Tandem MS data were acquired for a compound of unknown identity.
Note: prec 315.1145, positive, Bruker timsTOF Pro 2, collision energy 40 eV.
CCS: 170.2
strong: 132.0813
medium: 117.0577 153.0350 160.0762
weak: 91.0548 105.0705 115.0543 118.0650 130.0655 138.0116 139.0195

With [M+H]+ as the ion type, we get M = 315.1145 - 1.0073 = 314.1072.
53 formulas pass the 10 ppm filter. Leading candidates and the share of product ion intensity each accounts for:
C17H15FN2O3 +1.8 ppm, 100%
C14H20Cl2N4 +2.3 ppm, 100%
C13H14N8S +3.2 ppm, 100%
Coverage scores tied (C17H15FN2O3, C14H20Cl2N4); formula set to C17H15FN2O3 (+1.8 ppm, RDBE 11).
Product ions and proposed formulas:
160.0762 C10H10NO+, loss of C7H6FNO2
153.0350 C8H6FO2+, loss of C9H10N2O
139.0195 C7H4FO2+, loss of C10H12N2O
132.0813 C9H10N+, loss of C8H6FNO3
118.0650 C8H8N+, loss of C9H8FNO3
117.0577 C8H7N+, loss of C9H9FNO3
Structural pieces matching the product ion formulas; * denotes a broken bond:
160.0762 *CC(=O)N1CCc2ccccc21
139.0195 *Oc1cccc(F)c1C(*)=O
118.0650 *N1CCc2ccccc21
117.0577 *N1CCc2ccccc21
Conclusion: 2-[2-(2,3-dihydro-1H-indol-1-yl)-2-oxoethoxy]-6-fluorobenzamide, C17H15FN2O3, NC(=O)c1c(F)cccc1OCC(=O)N1CCc2ccccc21.
